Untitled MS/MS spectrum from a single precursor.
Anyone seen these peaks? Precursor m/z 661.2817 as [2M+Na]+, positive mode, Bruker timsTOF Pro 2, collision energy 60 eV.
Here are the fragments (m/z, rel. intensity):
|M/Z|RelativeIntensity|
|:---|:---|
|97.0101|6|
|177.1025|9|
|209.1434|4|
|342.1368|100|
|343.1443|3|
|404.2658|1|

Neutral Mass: 319.1467
Fragments: 342.1368 C15H21N5NaOS+; 97.0101 C5H5S+
Formula: C15H21N5OS
Rdbe: 8
Smiles: CC(N)C1CCCN(C(=O)c2cn(Cc3cccs3)nn2)C1
